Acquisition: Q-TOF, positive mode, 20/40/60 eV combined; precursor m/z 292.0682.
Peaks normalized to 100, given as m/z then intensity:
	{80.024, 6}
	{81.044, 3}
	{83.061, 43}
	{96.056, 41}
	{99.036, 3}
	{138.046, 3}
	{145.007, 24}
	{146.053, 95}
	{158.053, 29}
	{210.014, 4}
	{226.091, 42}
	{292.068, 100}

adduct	[M+H]+
neutral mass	291.0602
fragments	146.053 C5H6F2N3+; 145.007 C4H5N2O2S+; 96.056 C4H6N3+; 83.061 C4H7N2+; 80.024 C3H2N3+
formula	C9H11F2N5O2S
rdbe	6
smiles	Cn1cc(S(=O)(=O)Nc2ccn(CC(F)F)n2)cn1
